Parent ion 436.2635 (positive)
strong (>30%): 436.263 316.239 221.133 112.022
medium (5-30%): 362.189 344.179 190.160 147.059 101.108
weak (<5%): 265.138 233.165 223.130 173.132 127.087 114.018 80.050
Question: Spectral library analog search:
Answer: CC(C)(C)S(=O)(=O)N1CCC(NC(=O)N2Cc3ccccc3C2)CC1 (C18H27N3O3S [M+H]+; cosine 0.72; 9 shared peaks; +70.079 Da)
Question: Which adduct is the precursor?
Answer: [M+H]+
Question: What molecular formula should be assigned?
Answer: C23H37N3O3S
Question: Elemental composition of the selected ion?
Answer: C23H38N3O3S+
Question: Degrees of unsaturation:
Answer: 7
Question: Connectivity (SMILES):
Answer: N1(S(=O)(=O)C(C)(C)C)CCC(NC(=O)NCC2(c3ccccc3)CCCCC2)CC1
Question: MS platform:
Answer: Bruker timsTOF Pro 2
Question: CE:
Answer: 20 eV
Question: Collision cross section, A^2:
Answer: 198.5
